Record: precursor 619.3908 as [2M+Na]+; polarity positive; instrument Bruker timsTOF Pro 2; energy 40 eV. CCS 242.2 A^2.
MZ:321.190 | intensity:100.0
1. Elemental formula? C14H26N4O3
2. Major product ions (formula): 321.190 C14H26N4NaO3+
